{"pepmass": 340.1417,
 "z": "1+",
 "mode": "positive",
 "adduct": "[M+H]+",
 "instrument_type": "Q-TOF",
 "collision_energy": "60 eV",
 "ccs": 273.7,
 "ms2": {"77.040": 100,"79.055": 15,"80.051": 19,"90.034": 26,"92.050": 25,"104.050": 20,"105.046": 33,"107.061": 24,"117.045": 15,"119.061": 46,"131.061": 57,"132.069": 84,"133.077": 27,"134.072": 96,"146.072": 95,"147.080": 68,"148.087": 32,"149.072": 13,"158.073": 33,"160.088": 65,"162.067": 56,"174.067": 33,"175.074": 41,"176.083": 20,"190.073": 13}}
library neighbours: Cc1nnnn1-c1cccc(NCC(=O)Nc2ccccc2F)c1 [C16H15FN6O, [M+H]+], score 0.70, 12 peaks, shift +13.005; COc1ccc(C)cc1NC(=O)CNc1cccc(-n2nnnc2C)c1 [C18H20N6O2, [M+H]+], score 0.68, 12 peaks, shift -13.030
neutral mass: 339.1331
formula: C17H17N5O3
fragments: 174.067 C9H8N3O+; 104.050 C7H6N+; 92.050 C6H6N+; 90.034 C6H4N+; 77.040 C6H5+
diagnostic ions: 77.040 = phenyl
rdbe: 12
smiles: COc1ccc(NC(=O)COc2ccccc2)cc1-n1nnnc1C
name: N-[4-methoxy-3-(5-methyl-1H-1,2,3,4-tetrazol-1-yl)phenyl]-2-phenoxyacetamide
